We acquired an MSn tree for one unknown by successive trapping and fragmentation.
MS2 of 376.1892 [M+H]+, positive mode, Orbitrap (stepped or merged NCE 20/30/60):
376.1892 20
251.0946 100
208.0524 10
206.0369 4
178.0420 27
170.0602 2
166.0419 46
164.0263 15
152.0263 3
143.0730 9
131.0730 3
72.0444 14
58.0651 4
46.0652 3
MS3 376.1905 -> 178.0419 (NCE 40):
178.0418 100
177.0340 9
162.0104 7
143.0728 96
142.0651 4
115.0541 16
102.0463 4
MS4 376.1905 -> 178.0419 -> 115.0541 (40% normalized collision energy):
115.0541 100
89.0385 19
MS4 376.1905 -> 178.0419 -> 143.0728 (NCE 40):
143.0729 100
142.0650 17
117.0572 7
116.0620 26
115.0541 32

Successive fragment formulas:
C19H27ClN5O+ -(C9H18N4O)-> C10H9ClN+ -(CH2ClN)-> C9H7+
C19H27ClN5O+ -(C9H18N4O)-> C10H9ClN+ -(Cl)-> C10H9N+
Elemental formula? C19H26ClN5O. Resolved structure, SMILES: CC(C)Cn1ncnc1CN1CC(CC(=O)N(C)C)c2cc(Cl)ccc21.
